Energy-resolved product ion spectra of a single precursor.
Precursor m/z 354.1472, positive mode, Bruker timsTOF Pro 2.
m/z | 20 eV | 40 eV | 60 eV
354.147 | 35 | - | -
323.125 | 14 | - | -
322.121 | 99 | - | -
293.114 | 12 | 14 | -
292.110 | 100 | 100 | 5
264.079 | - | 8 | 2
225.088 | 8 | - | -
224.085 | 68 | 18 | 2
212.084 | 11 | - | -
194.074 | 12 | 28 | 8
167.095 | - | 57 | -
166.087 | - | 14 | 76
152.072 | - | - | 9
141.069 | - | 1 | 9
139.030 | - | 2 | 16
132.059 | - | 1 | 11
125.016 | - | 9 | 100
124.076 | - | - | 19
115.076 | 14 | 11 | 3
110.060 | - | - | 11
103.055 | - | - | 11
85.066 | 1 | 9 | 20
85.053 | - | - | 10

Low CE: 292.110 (C16H19ClNO2+) most intense. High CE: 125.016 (C7H6Cl+) most intense.
{"adduct": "[M+H]+", "fragments": "322.121 C17H21ClNO3+, 292.110 C16H19ClNO2+, 224.085 C12H15ClNO+, 212.084 C11H15ClNO+, 194.074 C11H13ClN+, 167.095 C9H13NO2+, 166.087 C9H12NO2+, 139.030 C8H8Cl+", "formula": "C18H24ClNO4", "smiles": "COC1(C(=O)N2CCC(O)(Cc3cccc(Cl)c3)C2)CCOCC1"}
